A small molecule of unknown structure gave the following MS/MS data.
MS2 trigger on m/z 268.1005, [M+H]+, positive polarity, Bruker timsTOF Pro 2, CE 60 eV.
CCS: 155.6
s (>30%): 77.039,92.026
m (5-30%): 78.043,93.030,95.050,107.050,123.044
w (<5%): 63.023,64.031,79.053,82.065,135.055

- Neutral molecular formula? C13H17NO3S
- Tentative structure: C1(C)=CCN(S(=O)(=O)c2ccc(OC)cc2)CC1
- So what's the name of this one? 1-(4-methoxybenzenesulfonyl)-4-methyl-1,2,3,6-tetrahydropyridine
